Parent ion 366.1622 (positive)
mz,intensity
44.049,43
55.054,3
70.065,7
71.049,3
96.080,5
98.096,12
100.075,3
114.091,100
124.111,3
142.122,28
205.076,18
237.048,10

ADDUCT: [M+H]+
FORMULA: C21H23N3OS
PRECURSOR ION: C21H24N3OS+
FRAGMENTS: 205.076 C14H9N2+; 142.122 C8H16NO+; 114.091 C6H12NO+; 98.096 C6H12N+; 44.049 C2H6N+
CLASS: Phenothiazines
GROUPS: alcohol; tertiary amine; aniline nitrogen; nitrile; benzene ring; piperidine
SMILES: c1cccc2c1N(CCCN1CCC(O)CC1)c1cc(C#N)ccc1S2
NAME: periciazine
INSTRUMENT: Orbitrap ID-X
COLLISION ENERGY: NCE 60%
